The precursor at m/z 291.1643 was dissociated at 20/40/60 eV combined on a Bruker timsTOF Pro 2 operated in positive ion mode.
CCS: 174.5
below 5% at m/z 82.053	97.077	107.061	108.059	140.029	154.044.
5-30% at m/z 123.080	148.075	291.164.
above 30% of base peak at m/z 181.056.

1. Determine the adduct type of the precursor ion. [M+H]+
2. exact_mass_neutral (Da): 290.1565
3. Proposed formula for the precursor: C15H23N4S+
4. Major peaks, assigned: 181.056 C7H9N4S+, 148.075 C7H8N4+
5. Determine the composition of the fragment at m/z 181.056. C7H9N4S+
6. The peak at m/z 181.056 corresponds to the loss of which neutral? C8H14
7. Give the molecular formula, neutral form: C15H22N4S
8. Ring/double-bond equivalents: 7
9. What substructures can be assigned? thioether, pyrimidine
10. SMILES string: Cc1cc2nnc(SC3CCC(C)(C)CC3)n2c(C)n1
